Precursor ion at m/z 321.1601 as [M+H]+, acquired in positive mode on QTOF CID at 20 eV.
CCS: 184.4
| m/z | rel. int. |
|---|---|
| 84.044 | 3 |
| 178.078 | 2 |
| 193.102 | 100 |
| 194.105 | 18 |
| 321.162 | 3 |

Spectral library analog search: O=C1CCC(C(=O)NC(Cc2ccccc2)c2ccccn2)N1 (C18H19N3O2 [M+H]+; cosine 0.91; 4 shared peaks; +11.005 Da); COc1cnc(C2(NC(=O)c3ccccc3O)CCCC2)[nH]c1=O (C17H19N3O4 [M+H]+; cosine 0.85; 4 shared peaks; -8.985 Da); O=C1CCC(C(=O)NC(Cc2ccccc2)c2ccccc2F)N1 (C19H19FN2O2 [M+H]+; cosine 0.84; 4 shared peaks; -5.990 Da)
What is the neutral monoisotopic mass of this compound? 320.1525
Possible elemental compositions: C20H20N2O2 (+1.1 ppm), C17H24ClF3 (+3.0 ppm), C12H24N4O4S (+3.1 ppm), C13H25N2O5P (+8.5 ppm); 35 CHNOPSFCl formulas within 10 ppm
Empirical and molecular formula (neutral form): C20H20N2O2
MS2 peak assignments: 193.102 C15H13+
Structural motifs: amide, lactam, benzene ring
Please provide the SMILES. O=C1CCC(C(=O)N2CC=C(c3cccc4ccccc34)CC2)N1
